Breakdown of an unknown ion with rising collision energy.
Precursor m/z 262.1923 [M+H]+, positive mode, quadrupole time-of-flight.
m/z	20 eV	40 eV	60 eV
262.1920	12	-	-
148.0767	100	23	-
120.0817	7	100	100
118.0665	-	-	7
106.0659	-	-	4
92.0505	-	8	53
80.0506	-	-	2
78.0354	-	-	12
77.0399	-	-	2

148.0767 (C9H10NO+) dominates at low energy and 120.0817 (C8H10N+) at high energy.
{"fragments": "148.0767 C9H10NO+, 120.0817 C8H10N+, 92.0505 C6H6N+, 78.0354 C5H4N+", "formula": "C15H23N3O", "smiles": "c1ccc(CCCC(=O)N2CC(C)NC(C)C2)nc1", "name": "1-(3,5-dimethylpiperazin-1-yl)-4-(pyridin-2-yl)butan-1-one"}
